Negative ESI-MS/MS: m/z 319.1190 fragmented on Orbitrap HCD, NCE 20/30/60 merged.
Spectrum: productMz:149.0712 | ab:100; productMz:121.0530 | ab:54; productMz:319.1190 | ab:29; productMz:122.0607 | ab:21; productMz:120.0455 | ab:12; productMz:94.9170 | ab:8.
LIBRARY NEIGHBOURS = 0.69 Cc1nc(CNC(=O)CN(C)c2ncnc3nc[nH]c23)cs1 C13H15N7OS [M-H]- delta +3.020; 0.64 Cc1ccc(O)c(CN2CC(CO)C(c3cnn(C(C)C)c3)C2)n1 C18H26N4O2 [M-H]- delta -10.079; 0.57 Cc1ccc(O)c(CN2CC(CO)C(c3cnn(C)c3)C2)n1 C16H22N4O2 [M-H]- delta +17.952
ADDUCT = [M-H]-
NEUTRAL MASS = 320.1273
FORMULA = C18H16N4O2
SMILES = O=C(Cn1nc(C2CC2)ccc1=O)Nc1cccc2ncccc12
